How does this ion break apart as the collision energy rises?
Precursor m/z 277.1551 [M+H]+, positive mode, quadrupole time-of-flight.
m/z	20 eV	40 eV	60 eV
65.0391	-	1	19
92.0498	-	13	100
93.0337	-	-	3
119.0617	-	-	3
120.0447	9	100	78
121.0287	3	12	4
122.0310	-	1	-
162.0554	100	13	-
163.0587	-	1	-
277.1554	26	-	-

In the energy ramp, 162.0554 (C9H8NO2+) starts as the base peak and 92.0498 (C6H6N+) ends as it.
formula: C15H20N2O3
smiles: CC(=O)Nc1ccc(C(=O)N2C(C)COCC2C)cc1
